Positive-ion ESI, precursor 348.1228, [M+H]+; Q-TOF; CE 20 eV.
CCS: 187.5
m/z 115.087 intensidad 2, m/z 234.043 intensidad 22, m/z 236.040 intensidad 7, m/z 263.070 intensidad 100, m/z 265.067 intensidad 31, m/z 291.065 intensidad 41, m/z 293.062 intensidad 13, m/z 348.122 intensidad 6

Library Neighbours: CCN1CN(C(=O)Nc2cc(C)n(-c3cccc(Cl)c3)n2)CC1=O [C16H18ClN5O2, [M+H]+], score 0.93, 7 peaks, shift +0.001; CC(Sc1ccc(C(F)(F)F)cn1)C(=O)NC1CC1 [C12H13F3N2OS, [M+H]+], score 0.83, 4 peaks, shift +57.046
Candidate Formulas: C16H18ClN5O2 (+1.8 ppm), C11H19Cl2N9 (+4.3 ppm), C12H16F3N7S (+4.4 ppm), C10H20ClF2N5O4 (-4.8 ppm); 77 CHNOPSFCl formulas within 10 ppm
Formula: C16H18ClN5O2
Precursor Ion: C16H19ClN5O2+
Fragments: 291.065 C13H12ClN4O2+, 263.070 C12H12ClN4O+, 234.043 C11H9ClN3O+
Smiles: CCN1CN(C(=O)Nc2nn(-c3ccccc3Cl)cc2C)CC1=O
